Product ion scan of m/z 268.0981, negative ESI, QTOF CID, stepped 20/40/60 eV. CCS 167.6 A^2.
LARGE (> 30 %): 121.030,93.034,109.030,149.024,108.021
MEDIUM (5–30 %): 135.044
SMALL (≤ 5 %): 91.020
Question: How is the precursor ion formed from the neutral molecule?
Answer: [M-H]-
Question: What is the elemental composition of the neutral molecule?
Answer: C16H15NO3
Question: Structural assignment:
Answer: Cc1cccc(NC(=O)C2COc3ccccc3O2)c1
